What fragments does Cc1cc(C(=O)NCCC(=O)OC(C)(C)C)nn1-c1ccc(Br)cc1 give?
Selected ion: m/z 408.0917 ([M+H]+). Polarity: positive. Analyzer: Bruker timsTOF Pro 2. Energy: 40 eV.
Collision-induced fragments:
184.064 100
352.029 23
262.982 18
237.003 10
292.008 6
158.084 6
CCS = 198.1
